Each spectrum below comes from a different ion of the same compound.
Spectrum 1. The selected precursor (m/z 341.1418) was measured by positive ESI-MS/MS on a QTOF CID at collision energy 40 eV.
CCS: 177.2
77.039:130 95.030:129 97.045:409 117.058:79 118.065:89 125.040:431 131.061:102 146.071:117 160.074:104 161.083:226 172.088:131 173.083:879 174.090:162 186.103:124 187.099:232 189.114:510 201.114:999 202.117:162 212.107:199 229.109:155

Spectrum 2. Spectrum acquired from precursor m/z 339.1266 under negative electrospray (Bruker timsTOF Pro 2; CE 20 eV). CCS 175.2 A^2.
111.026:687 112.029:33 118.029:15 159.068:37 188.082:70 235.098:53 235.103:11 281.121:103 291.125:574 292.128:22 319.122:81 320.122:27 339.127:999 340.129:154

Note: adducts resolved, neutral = 340.1345 from 341.1418 as [M+H]+, 340.1339 from 339.1266 as [M-H]-.
formula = C18H17FN4O2
fragments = from the [M-H]- precursor, 319.122 C18H15N4O2-; 291.125 C17H15N4O-; 281.121 C16H14FN4-; 159.068 C8H7N4-; 111.026 C6H4FO-
smiles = n1cn(CC)c(-c2ccccc2NC(=O)COc2ccccc2F)n1
